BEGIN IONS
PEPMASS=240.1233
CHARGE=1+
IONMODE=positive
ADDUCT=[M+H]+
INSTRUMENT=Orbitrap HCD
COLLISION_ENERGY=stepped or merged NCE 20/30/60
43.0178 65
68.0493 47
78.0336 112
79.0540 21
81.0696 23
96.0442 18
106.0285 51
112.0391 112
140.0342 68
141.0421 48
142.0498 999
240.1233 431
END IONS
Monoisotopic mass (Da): 239.1158. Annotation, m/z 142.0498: C6H8NO3+. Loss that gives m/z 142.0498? C6H10O. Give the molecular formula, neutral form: C12H17NO4. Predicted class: Pyridines and derivatives / Hydropyridines. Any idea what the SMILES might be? Cc1cc2c(c(=O)[nH]1)OC(C(O)CC(C)C)O2. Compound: Dihydroisoflavipucine.
